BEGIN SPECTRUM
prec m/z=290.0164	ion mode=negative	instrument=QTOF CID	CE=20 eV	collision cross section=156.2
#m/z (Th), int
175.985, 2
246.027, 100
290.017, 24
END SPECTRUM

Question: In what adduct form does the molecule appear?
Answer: [M-H]-
Question: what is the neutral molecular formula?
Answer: C10H13NO5S2
Question: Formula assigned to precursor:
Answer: C10H12NO5S2-
Question: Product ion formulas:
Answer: 246.027 C9H12NO3S2-
Question: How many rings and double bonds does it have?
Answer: 5
Question: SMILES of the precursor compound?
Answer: Cc1csc(S(=O)(=O)N2CCOC(C(=O)O)C2)c1
